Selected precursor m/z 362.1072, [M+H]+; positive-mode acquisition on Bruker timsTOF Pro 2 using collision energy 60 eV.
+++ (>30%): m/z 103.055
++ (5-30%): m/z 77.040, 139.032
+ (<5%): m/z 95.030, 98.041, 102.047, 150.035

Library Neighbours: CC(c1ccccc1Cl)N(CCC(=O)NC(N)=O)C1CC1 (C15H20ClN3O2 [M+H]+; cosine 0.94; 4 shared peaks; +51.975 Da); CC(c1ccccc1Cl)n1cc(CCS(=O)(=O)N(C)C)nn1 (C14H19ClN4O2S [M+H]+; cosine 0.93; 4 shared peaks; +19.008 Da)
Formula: C18H17ClFN3O2
Fragments: 103.055 C8H7+
Rdbe: 11
Smiles: CC(NCc1nc(COc2ccc(F)cc2)no1)c1ccccc1Cl
